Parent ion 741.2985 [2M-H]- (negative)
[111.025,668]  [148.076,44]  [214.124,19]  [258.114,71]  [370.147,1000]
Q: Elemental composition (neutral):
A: C21H22FNO4
Q: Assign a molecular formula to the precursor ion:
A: C42H43F2N2O8-
Q: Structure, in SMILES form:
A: O=C(O)c1ccc(CCC(=O)N2CCC(Oc3ccc(F)cc3)CC2)cc1
Q: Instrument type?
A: Bruker timsTOF Pro 2
Q: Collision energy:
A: 60 eV
Q: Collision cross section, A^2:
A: 268.9
